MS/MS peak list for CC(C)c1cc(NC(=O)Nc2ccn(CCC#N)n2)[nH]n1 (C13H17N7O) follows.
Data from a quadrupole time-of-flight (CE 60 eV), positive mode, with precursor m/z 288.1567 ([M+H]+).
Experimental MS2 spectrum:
m/e	152.082	136.051	126.103	110.072	110.036	96.056	84.057	82.041
RA	13	16	10	18	100	29	82	19
Collision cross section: 167.2
